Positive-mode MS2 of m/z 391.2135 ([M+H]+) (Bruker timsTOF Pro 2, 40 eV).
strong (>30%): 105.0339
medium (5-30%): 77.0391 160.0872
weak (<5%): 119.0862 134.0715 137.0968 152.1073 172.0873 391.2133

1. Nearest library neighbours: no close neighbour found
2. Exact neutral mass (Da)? 390.2056
3. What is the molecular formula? C23H26N4O2
4. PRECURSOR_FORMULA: C23H27N4O2+
5. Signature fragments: 105.0339 = benzoyl, 77.0391 = phenyl
6. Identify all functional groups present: amide; nitrile; benzene ring; pyridine; piperidine
7. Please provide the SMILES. Cc1ccc(C#N)c(NC2CCOC2C2CCN(C(=O)c3ccccc3)CC2)n1
